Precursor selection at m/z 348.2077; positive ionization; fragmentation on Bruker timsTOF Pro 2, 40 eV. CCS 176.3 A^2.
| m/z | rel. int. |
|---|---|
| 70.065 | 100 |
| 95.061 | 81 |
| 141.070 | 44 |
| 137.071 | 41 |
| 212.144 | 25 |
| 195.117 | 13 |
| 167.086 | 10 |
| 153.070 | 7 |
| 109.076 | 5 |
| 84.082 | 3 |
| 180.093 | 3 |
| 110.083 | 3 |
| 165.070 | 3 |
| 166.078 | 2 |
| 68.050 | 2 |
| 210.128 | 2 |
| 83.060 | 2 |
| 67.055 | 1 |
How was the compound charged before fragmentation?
[M+H]+
Molecular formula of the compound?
C22H25N3O
Fragment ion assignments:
141.070 C11H9+; 95.061 C5H7N2+; 70.065 C4H8N+
Can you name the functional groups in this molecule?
amide, benzene ring, pyrrolidine, pyrazole
2D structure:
Cn1cc(CCC(=O)N2CCCC2Cc2cccc3ccccc23)cn1
Name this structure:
3-(1-methyl-1H-pyrazol-4-yl)-1-{2-[(naphthalen-1-yl)methyl]pyrrolidin-1-yl}propan-1-one
